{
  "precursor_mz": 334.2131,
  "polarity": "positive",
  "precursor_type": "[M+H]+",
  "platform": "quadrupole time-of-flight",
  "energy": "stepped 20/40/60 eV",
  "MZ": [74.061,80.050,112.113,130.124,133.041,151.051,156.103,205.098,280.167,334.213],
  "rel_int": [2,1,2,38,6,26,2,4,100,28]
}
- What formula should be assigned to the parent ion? C18H28N3O3+
- Assign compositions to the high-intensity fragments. 280.167 C14H22N3O3+; 151.051 C7H7N2O2+; 130.124 C7H16NO+
- Fragment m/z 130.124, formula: C7H16NO+
- Which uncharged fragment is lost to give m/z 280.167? C4H6
- Which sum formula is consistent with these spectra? C18H27N3O3
- What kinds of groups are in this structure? urea; pyridine; morpholine
- Top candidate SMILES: CCCC1CN(C(=O)NCc2ccnc(OCC3CC3)c2)CCO1
- Name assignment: N-{[2-(cyclopropylmethoxy)pyridin-4-yl]methyl}-2-propylmorpholine-4-carboxamide
